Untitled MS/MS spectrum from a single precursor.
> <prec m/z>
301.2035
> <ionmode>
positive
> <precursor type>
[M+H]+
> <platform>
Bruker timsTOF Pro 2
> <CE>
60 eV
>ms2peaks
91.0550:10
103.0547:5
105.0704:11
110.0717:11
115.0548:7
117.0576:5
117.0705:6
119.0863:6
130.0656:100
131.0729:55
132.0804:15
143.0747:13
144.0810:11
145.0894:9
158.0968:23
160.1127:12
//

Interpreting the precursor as [M+H]+ gives M = 301.2035 - 1.0073, i.e. 300.1962 Da.
Filtering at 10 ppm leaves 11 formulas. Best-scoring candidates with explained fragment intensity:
C14H25FN4O2 +0.2 ppm, 45%
C15H29N2O2P -1.5 ppm, 14%
C17H24N4O +4.0 ppm, 91%
C14H28N4OS -7.2 ppm, 13%
C10H21FN10 +9.2 ppm, 56%
In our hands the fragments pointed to C17H24N4O: +4.0 ppm, RDBE 8.
Working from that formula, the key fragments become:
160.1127 C11H14N+, loss of C6H11N3O
158.0968 C11H12N+, loss of C6H13N3O
143.0747 C10H9N+, loss of C7H16N3O
132.0804 C9H10N+, loss of C8H15N3O
131.0729 C9H9N+, loss of C8H16N3O
130.0656 C9H8N+, loss of C8H17N3O
105.0704 C8H9+, loss of C9H16N4O
Substructure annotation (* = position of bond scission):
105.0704 *c1ccc(CC)cc1
Result: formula C17H24N4O, SMILES C1C(c2ccc(CC)cc2)OCCN1Cc1n[nH]c(CC)n1
